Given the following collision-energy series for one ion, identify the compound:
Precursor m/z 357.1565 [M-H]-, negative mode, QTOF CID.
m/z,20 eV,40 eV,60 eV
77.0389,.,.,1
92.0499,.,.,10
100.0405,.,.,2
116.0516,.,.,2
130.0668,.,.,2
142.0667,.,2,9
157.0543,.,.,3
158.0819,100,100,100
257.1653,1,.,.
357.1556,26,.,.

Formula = C18H22N4O4
Smiles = Cc1c(CC(=O)N(CC(=O)O)C2CCOCC2)nnn1-c1ccccc1
